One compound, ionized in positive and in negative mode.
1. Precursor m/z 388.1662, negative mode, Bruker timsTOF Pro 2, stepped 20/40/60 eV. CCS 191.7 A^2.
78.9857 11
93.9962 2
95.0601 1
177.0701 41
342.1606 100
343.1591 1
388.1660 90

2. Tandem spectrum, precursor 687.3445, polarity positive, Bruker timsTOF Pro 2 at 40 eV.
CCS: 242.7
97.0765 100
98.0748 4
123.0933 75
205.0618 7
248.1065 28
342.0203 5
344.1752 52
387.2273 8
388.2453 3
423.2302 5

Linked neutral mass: 343.1680 from 388.1662 as [M+HCOO]-, 343.1686 from 687.3445 as [2M+H]+
1. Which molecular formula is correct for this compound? C14H25N5O3S
2. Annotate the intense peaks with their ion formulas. from the [M+HCOO]- precursor, 342.1606 C14H24N5O3S-; 177.0701 C6H13N2O2S-; 78.9857 CH3O2S-
3. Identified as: 3-[1-(1,5-dimethyl-1H-pyrazol-4-yl)ethyl]-1-(1-methanesulfonylpiperidin-4-yl)urea
4. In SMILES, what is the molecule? Cc1c(C(C)NC(=O)NC2CCN(S(C)(=O)=O)CC2)cnn1C
